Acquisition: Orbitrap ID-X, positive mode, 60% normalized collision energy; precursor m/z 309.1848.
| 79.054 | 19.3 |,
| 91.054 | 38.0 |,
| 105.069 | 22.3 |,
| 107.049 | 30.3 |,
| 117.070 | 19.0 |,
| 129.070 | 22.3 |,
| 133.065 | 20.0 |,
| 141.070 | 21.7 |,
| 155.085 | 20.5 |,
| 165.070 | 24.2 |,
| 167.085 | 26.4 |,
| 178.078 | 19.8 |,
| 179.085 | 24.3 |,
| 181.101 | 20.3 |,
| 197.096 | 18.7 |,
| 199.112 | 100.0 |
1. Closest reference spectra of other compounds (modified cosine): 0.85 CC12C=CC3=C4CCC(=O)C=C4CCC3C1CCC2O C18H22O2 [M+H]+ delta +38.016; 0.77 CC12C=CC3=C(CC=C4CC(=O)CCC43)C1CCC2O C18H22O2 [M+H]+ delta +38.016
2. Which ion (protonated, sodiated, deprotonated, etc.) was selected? [M+H]+
3. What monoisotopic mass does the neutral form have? 308.1776
4. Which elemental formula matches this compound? C21H24O2
5. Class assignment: Estrane steroids
6. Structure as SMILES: C#CC1(O)CCC2C3CCC4=CC(=O)CCC4=C3C=CC21CC
7. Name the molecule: Gestrinone
